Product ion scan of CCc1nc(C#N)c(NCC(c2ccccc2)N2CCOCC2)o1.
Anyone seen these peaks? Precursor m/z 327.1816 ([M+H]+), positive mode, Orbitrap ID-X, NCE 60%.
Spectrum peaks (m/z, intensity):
m/z	rel_int
68.0127	17
70.0647	17
88.0752	100
91.0538	23
93.0443	22
103.0538	74
115.0538	34
121.0392	47
130.0647	49
140.0491	16
142.0648	15
157.0755	19
